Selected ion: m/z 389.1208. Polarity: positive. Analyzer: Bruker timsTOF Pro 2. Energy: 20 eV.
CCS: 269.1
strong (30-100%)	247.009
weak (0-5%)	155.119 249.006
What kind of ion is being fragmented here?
[M+H]+
Identify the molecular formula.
C19H21ClN4OS
What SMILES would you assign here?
NC(=O)CC1CCCN(Cc2c(-c3ccc(Cl)cc3)nc3sccn23)C1
